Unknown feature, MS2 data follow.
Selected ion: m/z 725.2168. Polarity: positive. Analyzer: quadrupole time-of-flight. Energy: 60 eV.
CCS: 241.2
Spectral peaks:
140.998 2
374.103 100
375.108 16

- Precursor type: [2M+Na]+
- What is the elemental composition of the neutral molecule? C17H21NO5S
- Structure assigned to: N-(1,1-dioxo-1lambda6-thiolan-3-yl)-N-ethyl-2-(6-methoxy-1-benzofuran-3-yl)acetamide
- Output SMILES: CCN(C(=O)Cc1coc2cc(OC)ccc12)C1CCS(=O)(=O)C1
